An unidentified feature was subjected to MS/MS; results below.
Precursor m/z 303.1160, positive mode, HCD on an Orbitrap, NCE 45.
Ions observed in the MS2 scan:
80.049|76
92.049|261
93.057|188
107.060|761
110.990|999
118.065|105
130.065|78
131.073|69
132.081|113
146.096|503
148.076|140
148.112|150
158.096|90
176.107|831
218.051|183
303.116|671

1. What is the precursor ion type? [M+H]+
2. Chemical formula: C16H18N2O2S
3. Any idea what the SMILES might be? O=C(NC(c1cccnc1)C1CCOCC1)c1ccsc1
